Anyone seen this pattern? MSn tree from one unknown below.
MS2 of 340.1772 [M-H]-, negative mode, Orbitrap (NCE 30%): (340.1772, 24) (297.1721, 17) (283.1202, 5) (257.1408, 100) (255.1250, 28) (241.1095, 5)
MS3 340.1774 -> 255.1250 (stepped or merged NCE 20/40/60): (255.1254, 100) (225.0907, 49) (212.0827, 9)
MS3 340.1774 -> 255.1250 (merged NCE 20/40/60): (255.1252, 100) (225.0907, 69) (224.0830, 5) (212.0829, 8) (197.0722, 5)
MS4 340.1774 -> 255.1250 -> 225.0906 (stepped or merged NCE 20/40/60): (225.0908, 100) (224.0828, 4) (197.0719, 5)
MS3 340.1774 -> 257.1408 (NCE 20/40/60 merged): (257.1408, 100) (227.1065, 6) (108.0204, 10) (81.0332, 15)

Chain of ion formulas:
C18H22N5O2- -(C4H7NO)-> C14H15N4O- -(CH4N)-> C13H11N3O-
C18H22N5O2- -(C4H5NO)-> C14H17N4O-
Q: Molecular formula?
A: C18H23N5O2
Q: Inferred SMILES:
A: CNCc1c(C)cc(C(=O)Nc2cn[nH]c2C(=O)NC2CC2)cc1C
